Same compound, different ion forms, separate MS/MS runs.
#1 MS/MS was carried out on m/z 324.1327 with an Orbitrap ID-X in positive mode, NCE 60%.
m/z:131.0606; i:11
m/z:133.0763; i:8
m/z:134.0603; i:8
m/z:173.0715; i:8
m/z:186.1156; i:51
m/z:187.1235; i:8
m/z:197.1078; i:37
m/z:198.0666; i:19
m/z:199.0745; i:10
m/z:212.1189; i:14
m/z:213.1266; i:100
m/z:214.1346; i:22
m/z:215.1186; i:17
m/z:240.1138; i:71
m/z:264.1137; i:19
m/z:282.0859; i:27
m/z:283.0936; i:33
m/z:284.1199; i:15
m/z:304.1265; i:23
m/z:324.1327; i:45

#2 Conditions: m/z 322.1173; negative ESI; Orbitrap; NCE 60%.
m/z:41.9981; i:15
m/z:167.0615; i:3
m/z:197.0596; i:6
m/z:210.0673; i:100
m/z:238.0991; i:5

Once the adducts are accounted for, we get 323.1254 from 324.1327 as [M+H]+, 323.1246 from 322.1173 as [M-H]-.
formula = C16H16F3N3O
fragments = from the [M+H]+ precursor, 283.0936 C13H12F3N3O+, 282.0859 C13H11F3N3O+, 240.1138 C14H14N3O+, 197.1078 C13H13N2+, 186.1156 C12H14N2+
name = 3,3,3-trifluoro-N-(3-{5H,6H,7H,8H-imidazo[1,2-a]pyridin-2-yl}phenyl)propanamide
smiles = FC(F)(F)CC(=O)Nc1cccc(-c2cn3c(n2)CCCC3)c1
